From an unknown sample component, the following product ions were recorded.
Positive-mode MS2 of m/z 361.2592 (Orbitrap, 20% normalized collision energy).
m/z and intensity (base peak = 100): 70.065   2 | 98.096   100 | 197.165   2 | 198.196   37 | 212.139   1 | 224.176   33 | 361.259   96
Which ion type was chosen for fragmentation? [M+H]+. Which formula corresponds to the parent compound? C20H32N4O2. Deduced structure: COCc1cccc(NC(=O)NC2CCN(C3CCN(C)CC3)CC2)c1.
